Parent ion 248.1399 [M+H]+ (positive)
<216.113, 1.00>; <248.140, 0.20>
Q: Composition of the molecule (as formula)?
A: C13H17N3O2
Q: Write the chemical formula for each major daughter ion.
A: 216.113 C12H14N3O+
Q: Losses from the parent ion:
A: CH4O (methanol) to 216.113
Q: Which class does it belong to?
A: Organoheterocyclic compounds > Benzimidazoles > 2-benzimidazolylcarbamic acid esters
Q: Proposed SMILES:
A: CCCCc1ccc2nc(NC(=O)OC)[nH]c2c1
Q: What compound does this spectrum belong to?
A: Parbendazole
Q: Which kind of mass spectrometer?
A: Orbitrap ID-X
Q: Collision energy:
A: NCE 30
